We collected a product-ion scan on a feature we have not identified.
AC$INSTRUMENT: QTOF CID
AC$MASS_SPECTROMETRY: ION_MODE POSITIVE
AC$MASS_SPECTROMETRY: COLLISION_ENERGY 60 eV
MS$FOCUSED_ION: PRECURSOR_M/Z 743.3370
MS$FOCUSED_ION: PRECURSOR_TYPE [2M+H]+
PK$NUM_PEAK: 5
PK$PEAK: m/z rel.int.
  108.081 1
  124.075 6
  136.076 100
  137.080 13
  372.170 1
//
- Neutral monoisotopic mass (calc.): 371.1645
- Label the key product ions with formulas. 136.076 C8H10NO+, 124.075 C7H10NO+
- Formula: C20H22FN3O3
- Unsaturation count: 11
- Which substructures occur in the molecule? amide; lactam; benzene ring; pyridine; aryl fluoride
- Output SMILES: Cc1cc(C)c(CNC(=O)C2CC(=O)N(c3ccc(C)c(F)c3)C2)c(=O)[nH]1
